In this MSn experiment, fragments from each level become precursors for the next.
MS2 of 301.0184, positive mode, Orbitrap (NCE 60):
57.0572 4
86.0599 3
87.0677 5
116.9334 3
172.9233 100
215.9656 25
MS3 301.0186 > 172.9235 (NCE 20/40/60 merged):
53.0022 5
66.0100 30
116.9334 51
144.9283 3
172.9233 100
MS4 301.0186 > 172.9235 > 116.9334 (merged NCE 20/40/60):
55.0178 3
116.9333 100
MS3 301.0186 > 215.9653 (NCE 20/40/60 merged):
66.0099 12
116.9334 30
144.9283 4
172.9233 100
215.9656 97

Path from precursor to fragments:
C11H14BrN2O3+ -(C6H12N2O)-> C5H2BrO2+ -(C2O2)-> C3H2Br+
C11H14BrN2O3+ -(C4H7NO)-> C7H7BrNO2+
1. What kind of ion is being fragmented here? [M+H]+
2. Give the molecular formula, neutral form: C11H13BrN2O3
3. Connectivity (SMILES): CCC1C(=O)NCCN1C(=O)c1ccc(Br)o1
